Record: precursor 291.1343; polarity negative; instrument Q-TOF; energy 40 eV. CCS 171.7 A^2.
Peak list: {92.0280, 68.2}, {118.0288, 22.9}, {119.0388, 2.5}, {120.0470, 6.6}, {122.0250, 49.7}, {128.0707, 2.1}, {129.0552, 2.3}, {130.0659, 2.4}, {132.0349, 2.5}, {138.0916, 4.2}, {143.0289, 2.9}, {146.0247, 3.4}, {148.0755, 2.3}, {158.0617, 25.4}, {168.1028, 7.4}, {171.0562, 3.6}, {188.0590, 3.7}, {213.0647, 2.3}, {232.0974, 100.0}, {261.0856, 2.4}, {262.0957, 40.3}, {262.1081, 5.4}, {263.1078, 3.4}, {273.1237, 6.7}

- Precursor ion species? [M-H]-
- State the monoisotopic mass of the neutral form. 292.1423
- Any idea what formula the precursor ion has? C15H19N2O4-
- Which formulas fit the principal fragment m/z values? 262.0957 C13H14N2O4-; 232.0974 C13H14NO3-; 158.0617 C10H8NO-; 122.0250 C6H4NO2-; 92.0280 C6H4O-
- Assignment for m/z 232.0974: C13H14NO3-
- Identify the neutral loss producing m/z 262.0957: C2H5
- Formula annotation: C15H20N2O4
- What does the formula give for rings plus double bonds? 7
- Detected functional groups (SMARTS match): amide; nitro; benzene ring
- Output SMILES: [O-][N+](=O)c1cccc(C(CC)NC(=O)C2CCOCC2)c1
